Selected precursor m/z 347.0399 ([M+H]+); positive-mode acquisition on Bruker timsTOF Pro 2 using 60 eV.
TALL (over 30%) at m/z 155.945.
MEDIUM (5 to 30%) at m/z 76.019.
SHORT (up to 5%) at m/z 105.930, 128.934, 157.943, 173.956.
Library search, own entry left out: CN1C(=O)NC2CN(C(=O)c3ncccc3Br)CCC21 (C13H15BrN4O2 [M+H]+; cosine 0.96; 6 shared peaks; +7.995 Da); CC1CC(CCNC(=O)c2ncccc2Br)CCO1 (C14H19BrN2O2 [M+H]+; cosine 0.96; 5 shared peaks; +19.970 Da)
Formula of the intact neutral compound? C16H15BrN2O2
The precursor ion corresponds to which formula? C16H16BrN2O2+
Q: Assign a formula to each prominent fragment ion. 155.945 C5H3BrN+, 76.019 C5H2N+
Identify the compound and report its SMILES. O=C(c1ncccc1Br)N(c1ccccc1)C1CCOC1
